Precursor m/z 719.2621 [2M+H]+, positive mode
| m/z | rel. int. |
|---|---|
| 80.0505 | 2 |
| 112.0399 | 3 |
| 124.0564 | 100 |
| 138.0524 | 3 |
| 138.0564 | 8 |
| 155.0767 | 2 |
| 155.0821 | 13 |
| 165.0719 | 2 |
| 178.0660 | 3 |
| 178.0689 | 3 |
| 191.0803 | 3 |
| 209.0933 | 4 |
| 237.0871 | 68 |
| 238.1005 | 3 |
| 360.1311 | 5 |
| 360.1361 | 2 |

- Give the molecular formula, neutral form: C18H18FN3O4
- Which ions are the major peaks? 237.0871 C11H13N2O4+; 155.0821 C7H11N2O2+
- Molecular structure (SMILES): c1c(C2CN(C(=O)C3CC(=O)N(c4ccccc4F)C3)C2)noc1CO
- Instrument: Bruker timsTOF Pro 2
- Collision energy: 60 eV
- CCS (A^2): 258.1
